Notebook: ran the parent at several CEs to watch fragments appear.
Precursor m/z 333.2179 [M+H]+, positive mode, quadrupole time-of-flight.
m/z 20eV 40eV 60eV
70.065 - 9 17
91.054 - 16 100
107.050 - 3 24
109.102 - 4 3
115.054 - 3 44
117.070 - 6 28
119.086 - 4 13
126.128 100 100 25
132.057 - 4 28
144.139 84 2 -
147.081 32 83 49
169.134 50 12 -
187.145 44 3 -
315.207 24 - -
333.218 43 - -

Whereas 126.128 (C8H16N+) is the most intense fragment under gentle conditions, 91.054 (C7H7+) prevails under harsh ones.
1. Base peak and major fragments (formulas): 315.207 C19H27N2O2+; 187.145 C9H19N2O2+; 169.134 C9H17N2O+; 147.081 C10H11O+; 144.139 C8H18NO+; 132.057 C9H8O+; 126.128 C8H16N+; 119.086 C9H11+
2. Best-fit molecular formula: C19H28N2O3
3. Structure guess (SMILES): COc1cccc2c1CCC2NC(=O)N1CC(C)(C)OC(C)(C)C1
